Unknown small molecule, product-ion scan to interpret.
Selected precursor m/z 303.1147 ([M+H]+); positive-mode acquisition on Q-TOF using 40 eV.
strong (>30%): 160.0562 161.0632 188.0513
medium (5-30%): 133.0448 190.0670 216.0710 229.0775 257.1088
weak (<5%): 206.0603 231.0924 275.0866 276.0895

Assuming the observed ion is [M+H]+, M is 303.1147 - 1.0073 = 302.1074 Da.
Entry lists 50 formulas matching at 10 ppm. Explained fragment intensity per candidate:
C7H17F2N6O3P +2.1 ppm, 99%
C16H15FN2O3 +2.5 ppm, 98%
C8H19FN4O5S +4.6 ppm, 99%
C9H12F2N8O2 +7.6 ppm, 99%
Candidates C16H15FN2O3 and C9H12F2N8O2 explain the spectrum equally; C16H15FN2O3 is correct (+2.5 ppm, RDBE 10).
With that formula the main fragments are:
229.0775 C13H10FN2O+, loss of C3H6O2 (methyl acetate or propionic acid)
190.0670 C11H9FNO+, loss of C5H7NO2
188.0513 C11H7FNO+, loss of C5H9NO2
161.0632 C10H8FN+, loss of C6H8NO3
160.0562 C10H7FN+, loss of C6H9NO3
Explained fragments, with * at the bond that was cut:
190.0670 *C(=O)c1cc2ccc(F)cc2nc1C
188.0513 *C(=O)c1cc2ccc(F)cc2nc1C
161.0632 *c1cc2ccc(F)cc2nc1C
160.0562 *c1cc2ccc(F)cc2nc1C
Spectrum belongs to 1-(7-fluoro-2-methylquinoline-3-amido)cyclobutane-1-carboxylic acid (C16H15FN2O3); structure given as c1(F)ccc2cc(C(=O)NC3(C(=O)O)CCC3)c(C)nc2c1.
